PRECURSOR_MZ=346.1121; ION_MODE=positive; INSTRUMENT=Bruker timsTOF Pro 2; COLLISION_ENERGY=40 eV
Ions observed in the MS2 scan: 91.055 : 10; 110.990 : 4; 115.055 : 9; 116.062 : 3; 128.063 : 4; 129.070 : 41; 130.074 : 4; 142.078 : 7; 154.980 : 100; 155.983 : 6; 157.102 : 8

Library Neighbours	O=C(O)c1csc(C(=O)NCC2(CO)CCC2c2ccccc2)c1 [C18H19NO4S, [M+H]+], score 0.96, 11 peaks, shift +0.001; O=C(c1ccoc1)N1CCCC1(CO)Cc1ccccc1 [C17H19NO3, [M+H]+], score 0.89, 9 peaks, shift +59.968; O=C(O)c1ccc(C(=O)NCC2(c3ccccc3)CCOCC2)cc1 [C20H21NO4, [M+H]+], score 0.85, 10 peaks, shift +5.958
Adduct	[M+H]+
Candidate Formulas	C11H19N7O2S2 (+1.9 ppm), C18H19NO4S (+3.9 ppm), C10H16ClN9O3 (-4.8 ppm), C11H22ClFN3O4P (+8.0 ppm); 71 CHNOPSFCl formulas within 10 ppm
Formula	C18H19NO4S
Fragments	157.102 C12H13+, 154.980 C6H3O3S+, 129.070 C10H9+, 115.055 C9H7+, 91.055 C7H7+
Smiles	O=C(NCC1(CO)CCC1c1ccccc1)c1csc(C(=O)O)c1
Name	rac-4-({[(1R,2R)-1-(hydroxymethyl)-2-phenylcyclobutyl]methyl}carbamoyl)thiophene-2-carboxylic acid
